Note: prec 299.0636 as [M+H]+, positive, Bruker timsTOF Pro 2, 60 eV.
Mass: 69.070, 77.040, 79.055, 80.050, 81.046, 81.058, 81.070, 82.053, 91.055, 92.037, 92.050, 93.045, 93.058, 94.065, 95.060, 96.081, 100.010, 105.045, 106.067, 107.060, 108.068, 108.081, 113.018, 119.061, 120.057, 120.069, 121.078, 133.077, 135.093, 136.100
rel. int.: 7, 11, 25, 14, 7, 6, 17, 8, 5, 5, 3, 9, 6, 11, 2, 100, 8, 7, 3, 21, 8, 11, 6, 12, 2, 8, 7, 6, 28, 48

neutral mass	298.0558
precursor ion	C11H15N4O2S2+
fragments	136.100 C8H12N2+, 135.093 C8H11N2+, 107.060 C6H7N2+
formula	C11H14N4O2S2
rdbe	7
groups	aniline nitrogen, sulfonamide, imidazole, thiazole
smiles	CC1CCCc2nc(S(=O)(=O)Nc3nccs3)cn21
